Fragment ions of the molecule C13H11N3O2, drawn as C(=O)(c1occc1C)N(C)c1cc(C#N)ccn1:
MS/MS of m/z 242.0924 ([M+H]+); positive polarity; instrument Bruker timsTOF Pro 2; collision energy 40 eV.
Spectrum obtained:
(76.0187 4) C5H2N+|(81.0333 5) C5H5O+|(103.0297 52) C6H3N2+|(107.0371 4) C6H5NO+|(109.0290 100) C6H5O2+|(122.0610 14) C7H8NO+|(160.0524 6) C8H6N3O+
CCS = 153.9
